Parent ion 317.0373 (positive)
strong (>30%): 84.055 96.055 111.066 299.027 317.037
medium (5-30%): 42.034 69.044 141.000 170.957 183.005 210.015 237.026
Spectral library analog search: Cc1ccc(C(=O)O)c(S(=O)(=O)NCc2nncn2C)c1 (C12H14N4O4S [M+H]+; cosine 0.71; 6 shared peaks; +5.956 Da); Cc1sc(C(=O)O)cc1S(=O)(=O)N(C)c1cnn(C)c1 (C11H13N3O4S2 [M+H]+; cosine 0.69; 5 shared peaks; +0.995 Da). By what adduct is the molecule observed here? [M+H]+. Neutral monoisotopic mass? 316.0300. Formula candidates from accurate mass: C15H12ClF3S (0.0 ppm), C10H12N4O4S2 (+0.1 ppm), C8H12ClF2N4O3P (-1.1 ppm), C15H6F2N2O4 (+1.5 ppm); 43 CHNOPSFCl formulas within 5 ppm. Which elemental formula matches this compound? C10H12N4O4S2. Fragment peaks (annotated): 299.027 C10H11N4O3S2+; 141.000 C6H5O2S+; 111.066 C4H7N4+; 96.055 C4H6N3+; 84.055 C3H6N3+. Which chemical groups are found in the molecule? carboxylic acid, sulfonamide, thiophene. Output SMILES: Cc1csc(C(=O)O)c1S(=O)(=O)NCc1nncn1C. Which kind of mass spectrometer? Orbitrap ID-X. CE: NCE 20/30/60 merged.
